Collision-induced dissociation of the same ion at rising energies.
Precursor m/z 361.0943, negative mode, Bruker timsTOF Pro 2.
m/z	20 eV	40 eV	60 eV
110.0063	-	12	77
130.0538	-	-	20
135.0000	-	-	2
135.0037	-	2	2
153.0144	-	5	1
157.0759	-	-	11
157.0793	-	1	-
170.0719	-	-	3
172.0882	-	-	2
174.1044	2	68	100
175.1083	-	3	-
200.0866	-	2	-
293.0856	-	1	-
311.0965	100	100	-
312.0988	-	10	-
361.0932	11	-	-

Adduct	[M-H]-
Fragments	311.0965 C16H15N4OS-, 157.0759 C10H9N2-, 130.0538 C8H6N2-, 110.0063 C5H4NS-
Formula	C17H16F2N4OS
Smiles	O=C(NCCCc1nc2ccccc2[nH]1)c1cccnc1SC(F)F
